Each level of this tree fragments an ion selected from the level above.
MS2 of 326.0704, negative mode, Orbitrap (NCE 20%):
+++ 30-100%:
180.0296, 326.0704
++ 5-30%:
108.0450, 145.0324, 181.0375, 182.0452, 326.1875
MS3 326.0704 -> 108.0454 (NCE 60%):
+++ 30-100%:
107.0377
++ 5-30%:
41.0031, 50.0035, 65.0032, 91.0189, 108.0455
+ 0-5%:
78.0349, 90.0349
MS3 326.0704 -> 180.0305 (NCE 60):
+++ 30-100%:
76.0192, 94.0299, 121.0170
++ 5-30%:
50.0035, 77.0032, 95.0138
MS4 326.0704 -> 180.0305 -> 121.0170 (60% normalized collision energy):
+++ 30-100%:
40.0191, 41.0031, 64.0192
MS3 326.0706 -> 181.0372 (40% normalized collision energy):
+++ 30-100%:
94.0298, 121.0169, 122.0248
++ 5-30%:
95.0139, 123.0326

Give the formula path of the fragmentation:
C14H16NO6S- -(C8H10O5S)-> C6H6NO-
C14H16NO6S- -(C6H10O2S)-> C8H6NO4- -(C2H3O2)-> C6H3NO2-
C14H16NO6S- -(C6H9O2S)-> C8H7NO4-
adduct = [M-H]-
formula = C14H17NO6S
smiles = COc1cc(C(=O)O)cc(NS(=O)(=O)C2=CCCCC2)c1O
